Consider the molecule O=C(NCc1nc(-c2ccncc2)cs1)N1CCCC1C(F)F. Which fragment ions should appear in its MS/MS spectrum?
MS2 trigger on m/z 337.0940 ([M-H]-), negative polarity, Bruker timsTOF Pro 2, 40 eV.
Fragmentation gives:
# 30-100%
161.0181 [C8H5N2S-]
# 5-30%
134.0068
